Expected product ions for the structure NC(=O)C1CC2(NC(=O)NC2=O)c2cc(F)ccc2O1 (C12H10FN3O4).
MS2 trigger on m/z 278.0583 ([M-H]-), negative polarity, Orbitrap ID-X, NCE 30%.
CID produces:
41.998;1.00 CNO-
149.040;0.03
165.035;0.03
190.030;0.04 C10H5FNO2-
192.046;0.45 C10H7FNO2-
207.020;0.05
235.051;0.09 C11H8FN2O3-
278.057;0.51 C12H9FN3O4-
